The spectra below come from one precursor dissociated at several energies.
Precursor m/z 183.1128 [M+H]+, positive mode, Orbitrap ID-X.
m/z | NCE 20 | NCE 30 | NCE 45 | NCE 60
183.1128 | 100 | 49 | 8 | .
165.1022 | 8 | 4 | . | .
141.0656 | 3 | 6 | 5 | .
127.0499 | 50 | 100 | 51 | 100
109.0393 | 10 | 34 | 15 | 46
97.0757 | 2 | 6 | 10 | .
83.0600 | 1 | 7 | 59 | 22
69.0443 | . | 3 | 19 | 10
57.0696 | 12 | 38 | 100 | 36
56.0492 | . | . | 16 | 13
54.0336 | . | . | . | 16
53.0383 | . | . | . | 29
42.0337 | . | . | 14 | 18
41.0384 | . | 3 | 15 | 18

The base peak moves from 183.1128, C9H15N2O2+, at the lowest energy to 127.0499, C5H7N2O2+, at the highest.
FRAGMENTS	127.0499 C5H7N2O2+; 109.0393 C5H5N2O+; 83.0600 C4H7N2+; 69.0443 C3H5N2+; 57.0696 C4H9+; 41.0384 C3H5+
FORMULA	C9H14N2O2
NAME	1-(butan-2-yl)-5-methyl-1H-pyrazole-3-carboxylic acid
SMILES	CCC(C)n1nc(C(=O)O)cc1C
